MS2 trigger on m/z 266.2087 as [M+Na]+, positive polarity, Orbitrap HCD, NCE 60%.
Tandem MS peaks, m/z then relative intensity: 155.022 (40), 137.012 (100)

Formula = C14H29NO2
Precursor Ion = C14H29NNaO2+
